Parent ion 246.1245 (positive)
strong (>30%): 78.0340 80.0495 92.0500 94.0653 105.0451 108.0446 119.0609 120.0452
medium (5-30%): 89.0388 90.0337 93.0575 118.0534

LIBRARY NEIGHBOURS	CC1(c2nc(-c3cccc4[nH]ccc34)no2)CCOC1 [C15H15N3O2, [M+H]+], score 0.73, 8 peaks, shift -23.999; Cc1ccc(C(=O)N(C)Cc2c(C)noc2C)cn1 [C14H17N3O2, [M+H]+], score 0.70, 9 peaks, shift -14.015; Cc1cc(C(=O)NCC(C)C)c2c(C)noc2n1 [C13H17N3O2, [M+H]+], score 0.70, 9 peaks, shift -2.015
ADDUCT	[M+H]+
FORMULA	C13H15N3O2
FRAGMENTS	119.0609 C7H7N2+, 118.0534 C7H6N2+, 105.0451 C6H5N2+, 80.0495 C5H6N+, 78.0340 C5H4N+
SMILES	Cc1cc(C(=O)N2CCCC2)c2c(C)noc2n1
INSTRUMENT	Bruker timsTOF Pro 2
COLLISION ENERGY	60 eV
CCS	156.0
